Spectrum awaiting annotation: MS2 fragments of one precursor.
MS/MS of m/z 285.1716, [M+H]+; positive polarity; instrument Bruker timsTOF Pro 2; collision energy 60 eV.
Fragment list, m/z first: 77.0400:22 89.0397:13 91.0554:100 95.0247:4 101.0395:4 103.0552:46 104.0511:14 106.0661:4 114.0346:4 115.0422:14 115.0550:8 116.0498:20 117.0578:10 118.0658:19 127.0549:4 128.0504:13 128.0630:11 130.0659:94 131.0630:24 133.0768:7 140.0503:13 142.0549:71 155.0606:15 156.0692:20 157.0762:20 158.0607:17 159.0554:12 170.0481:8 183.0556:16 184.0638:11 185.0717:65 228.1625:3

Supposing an [M+H]+ ion, M works out to 285.1716 - 1.0073 = 284.1643 Da.
Q: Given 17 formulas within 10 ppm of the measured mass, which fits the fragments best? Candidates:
C13H21FN4O2 -1.9 ppm, 51%
C16H20N4O +2.2 ppm, 87%
C9H17FN10 +7.6 ppm, 80%
Result: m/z 95.0247 explained (C4H3N2O+, C16H20N4O); not explained (C9H17FN10).
Fragments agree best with C16H20N4O, which has 9 rings plus double bonds and a +2.2 ppm error.
The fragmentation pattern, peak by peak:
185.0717 C11H9N2O+, loss of C5H12N2
183.0556 C11H7N2O+, loss of C5H14N2
157.0762 C10H9N2+, loss of C6H12N2O
156.0692 C10H8N2+, loss of C6H13N2O
155.0606 C10H7N2+, loss of C6H14N2O
142.0549 C9H6N2+, loss of C7H15N2O
128.0504 C9H6N+, loss of C7H15N3O
91.0554 C7H7+, loss of C9H14N4O
77.0400 C6H5+, loss of C10H16N4O; phenyl
Fragment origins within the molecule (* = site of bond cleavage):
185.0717 *C(=O)c1cnn(-c2ccccc2C)c1
183.0556 *C(=O)c1cnn(-c2ccccc2C)c1
157.0762 *c1cnn(-c2ccccc2C)c1
156.0692 *c1cnn(-c2ccccc2C)c1
The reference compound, Cc1ccccc1-n1cc(C(=O)N2CCC(N)CC2)cn1, has the formula C16H20N4O.
